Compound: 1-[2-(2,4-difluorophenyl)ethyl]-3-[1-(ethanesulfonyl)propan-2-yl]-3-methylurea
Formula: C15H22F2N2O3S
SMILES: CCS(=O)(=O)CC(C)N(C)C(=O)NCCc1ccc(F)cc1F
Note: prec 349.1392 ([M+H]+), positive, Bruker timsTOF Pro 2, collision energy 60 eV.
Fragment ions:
81.001 [1.00] "CH5O2S+"
109.032 [0.49] "C3H9O2S+"
101.039 [0.45] "C8H5+"
141.052 [0.35] "C8H7F2+"
121.045 [0.26] "C8H6F+"
72.081 [0.21] "C4H10N+"
77.006 [0.20] "C2H5OS+"
79.021 [0.10] "C2H7OS+"
